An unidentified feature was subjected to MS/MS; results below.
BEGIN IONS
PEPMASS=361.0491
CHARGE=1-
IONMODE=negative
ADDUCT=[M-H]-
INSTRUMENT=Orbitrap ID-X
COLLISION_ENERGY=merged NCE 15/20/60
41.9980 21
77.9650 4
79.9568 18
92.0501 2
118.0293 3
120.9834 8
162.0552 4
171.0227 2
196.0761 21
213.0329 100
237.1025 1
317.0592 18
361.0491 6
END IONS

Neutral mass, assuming [M-H]-: 361.0491 + 1.0073 = 362.0564 Da.
Note: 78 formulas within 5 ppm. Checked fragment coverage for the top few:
C11H15ClN6O4S -0.1 ppm, 99%
C10H15N6O5PS +0.4 ppm, 99%
C14H16F2N2O3S2 -1.8 ppm, 99%
C16H14N2O6S -2.4 ppm, 100%
Best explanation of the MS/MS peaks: C16H14N2O6S (-2.4 ppm, RDBE 11).
Taking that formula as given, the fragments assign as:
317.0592 C15H13N2O4S-, loss of carbon dioxide (CO2)
213.0329 C8H9N2O3S-, loss of C8H4O3
196.0761 C13H10NO-, loss of C3H3NO5S
120.9834 C2H3NO3S-, loss of C14H10NO3
79.9568 O3S-, loss of C16H13N2O3
77.9650 NO2S-, loss of C16H13NO4
41.9980 CNO-, loss of C15H13NO5S; cyanate
Result: Phthalylsulfacetamide | C16H14N2O6S | CC(=O)NS(=O)(=O)c1ccc(NC(=O)c2ccccc2C(=O)O)cc1
To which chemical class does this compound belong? Anilides
